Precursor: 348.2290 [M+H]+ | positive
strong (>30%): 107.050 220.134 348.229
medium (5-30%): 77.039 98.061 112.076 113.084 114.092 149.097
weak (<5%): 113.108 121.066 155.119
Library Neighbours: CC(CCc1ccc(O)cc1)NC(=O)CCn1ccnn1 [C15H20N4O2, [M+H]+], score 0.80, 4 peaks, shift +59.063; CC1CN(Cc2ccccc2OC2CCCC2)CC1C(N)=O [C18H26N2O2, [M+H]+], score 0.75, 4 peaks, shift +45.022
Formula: C19H29N3O3
Fragments: 220.134 C13H18NO2+, 114.092 C6H12NO+, 107.050 C7H7O+
Smiles: CC(=O)N1CCN(CCNC(=O)C(C)(C)Cc2ccc(O)cc2)CC1
Instrument: Bruker timsTOF Pro 2
Collision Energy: stepped 20/40/60 eV
Ccs: 186.2
